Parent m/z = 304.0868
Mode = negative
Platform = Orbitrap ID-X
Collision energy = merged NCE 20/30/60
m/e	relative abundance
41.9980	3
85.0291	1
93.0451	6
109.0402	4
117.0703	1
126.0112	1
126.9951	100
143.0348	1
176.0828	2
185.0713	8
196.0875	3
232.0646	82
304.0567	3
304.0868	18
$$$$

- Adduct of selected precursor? [M-H]-
- Top-ranked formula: C15H16ClN3O2
- Assigned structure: Cc1cc(CNC(=O)C(C)Oc2cccc(Cl)c2)ncn1
